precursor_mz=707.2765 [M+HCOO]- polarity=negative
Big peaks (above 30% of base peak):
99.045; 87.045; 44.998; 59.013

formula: C30H46O16
precursor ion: C31H47O18-
diagnostic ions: 59.013 = acetate or sugar cross-ring ion
smiles: CC=C(C)C(=O)OC1C(OC2(COC(=O)CC(C)C)OC(COC(=O)C(C)C)C(OC(C)=O)C2O)OC(COC(C)=O)C(O)C1O
instrument: Orbitrap ID-X
collision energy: NCE 60%
